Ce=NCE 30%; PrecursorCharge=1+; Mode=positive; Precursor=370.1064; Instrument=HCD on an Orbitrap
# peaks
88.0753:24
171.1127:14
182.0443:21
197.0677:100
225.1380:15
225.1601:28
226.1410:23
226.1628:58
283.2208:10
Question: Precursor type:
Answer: [M+H]+
Question: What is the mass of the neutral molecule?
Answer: 369.0995
Question: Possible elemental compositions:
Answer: C15H19N3O6S (-0.9 ppm), C15H25ClFNO2S2 (-2.2 ppm), C15H16F5NO4 (-2.2 ppm), C23H15NO4 (-2.7 ppm), C14H22F2NO4PS (+4.3 ppm); 57 CHNOPSFCl formulas within 5 ppm
Question: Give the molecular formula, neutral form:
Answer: C15H19N3O6S
Question: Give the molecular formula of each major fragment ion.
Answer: 197.0677 C9H11NO4+, 182.0443 C8H8NO4+
